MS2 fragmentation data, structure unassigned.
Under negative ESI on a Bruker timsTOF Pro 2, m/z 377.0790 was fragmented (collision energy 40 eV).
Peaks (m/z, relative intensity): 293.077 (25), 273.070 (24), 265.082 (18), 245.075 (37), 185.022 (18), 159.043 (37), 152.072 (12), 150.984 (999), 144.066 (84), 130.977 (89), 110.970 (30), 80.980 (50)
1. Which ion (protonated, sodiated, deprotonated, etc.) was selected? [M-H]-
2. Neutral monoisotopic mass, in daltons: 378.0861
3. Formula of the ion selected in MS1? C15H16F3N2O4S-
4. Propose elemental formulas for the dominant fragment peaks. 150.984 C5H2F3S-, 130.977 C5HF2S-, 80.980 C4HS-
5. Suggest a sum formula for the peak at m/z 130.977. C5HF2S-
6. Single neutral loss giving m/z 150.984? C10H14N2O4
7. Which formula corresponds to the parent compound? C15H17F3N2O4S
8. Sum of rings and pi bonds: 7
9. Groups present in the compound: carboxylic acid, amide, lactam, thiophene, trifluoromethyl
10. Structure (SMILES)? CC(C)C(C(=O)O)N1CCC(NC(=O)c2cscc2C(F)(F)F)C1=O
